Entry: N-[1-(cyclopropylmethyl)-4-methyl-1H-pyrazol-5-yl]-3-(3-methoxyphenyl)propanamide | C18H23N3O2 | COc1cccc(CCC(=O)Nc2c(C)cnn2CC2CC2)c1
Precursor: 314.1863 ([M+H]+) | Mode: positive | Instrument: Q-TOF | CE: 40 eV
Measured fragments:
large (>30%): m/z 98.0715 [C4H8N3+] / 242.1298 [C14H16N3O+]
medium (5-30%): m/z 81.0451 [C4H5N2+] / 91.0544 [C7H7+] / 105.0706 [C8H9+] / 110.0718 [C5H8N3+] / 121.0654 [C8H9O+] / 124.0876 [C6H10N3+] / 135.0812 [C9H11O+] / 145.0655 [C10H9O+] / 147.0813 [C10H11O+] / 152.1189 [C8H14N3+] / 227.1062
small (<5%): m/z 115.0544 [C9H7+] / 117.0704 [C9H9+] / 134.0723 [C7H8N3+] / 162.0925 [C10H12NO+] / 163.0764 [C10H11O2+] / 210.1041 [C13H12N3+] / 240.1132 [C14H14N3O+]
